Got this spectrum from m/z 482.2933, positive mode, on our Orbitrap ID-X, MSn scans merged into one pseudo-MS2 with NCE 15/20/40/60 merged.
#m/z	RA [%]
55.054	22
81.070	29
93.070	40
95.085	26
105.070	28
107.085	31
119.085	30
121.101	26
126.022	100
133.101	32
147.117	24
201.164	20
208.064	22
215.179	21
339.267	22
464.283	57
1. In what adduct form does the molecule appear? [M+H-H2O]+
2. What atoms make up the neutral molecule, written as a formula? C26H45NO6S
3. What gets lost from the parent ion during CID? H2O (water) to 464.283
4. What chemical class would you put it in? Lipids and lipid-like molecules > Steroids and steroid derivatives > Bile acids, alcohols and derivatives
5. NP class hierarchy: Terpenoids; Steroids
6. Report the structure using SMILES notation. CC(CCC(=O)NCCS(=O)(=O)O)C1CCC2C3C(O)CC4CC(O)CCC4(C)C3CCC12C
